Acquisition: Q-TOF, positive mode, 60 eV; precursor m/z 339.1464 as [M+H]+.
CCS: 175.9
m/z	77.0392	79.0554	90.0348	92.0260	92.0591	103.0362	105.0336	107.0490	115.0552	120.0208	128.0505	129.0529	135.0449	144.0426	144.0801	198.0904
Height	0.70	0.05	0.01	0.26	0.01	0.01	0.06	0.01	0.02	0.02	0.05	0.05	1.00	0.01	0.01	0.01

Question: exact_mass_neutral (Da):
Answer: 338.1379
Question: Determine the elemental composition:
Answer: C18H18N4O3
Question: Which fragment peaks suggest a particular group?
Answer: 135.0449 = methylenedioxybenzyl or methoxybenzoyl, 105.0336 = benzoyl, 77.0392 = phenyl
Question: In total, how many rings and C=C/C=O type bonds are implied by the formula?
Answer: 12
Question: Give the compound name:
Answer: 2-methoxy-N-{3-[2-(1H-1,2,4-triazol-1-yl)ethoxy]phenyl}benzamide
Question: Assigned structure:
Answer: COc1ccccc1C(=O)Nc1cccc(OCCn2cncn2)c1
